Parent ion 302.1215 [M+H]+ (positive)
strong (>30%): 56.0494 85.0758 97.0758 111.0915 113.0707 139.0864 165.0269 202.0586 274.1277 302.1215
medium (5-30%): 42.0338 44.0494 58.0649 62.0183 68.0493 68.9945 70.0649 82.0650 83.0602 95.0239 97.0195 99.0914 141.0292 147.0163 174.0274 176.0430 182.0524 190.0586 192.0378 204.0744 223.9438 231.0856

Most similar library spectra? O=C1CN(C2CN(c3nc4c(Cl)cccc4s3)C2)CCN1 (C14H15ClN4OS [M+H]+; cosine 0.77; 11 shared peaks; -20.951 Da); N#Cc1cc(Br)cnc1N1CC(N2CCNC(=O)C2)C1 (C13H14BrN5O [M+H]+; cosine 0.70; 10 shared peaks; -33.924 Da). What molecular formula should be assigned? C12H14F3N5O. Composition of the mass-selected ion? C12H15F3N5O+. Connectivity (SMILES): O=C1CN(C2CN(c3nccc(C(F)(F)F)n3)C2)CCN1. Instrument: Orbitrap ID-X, MSn scans merged into one pseudo-MS2. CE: stepped or merged NCE 20/30/40/60.
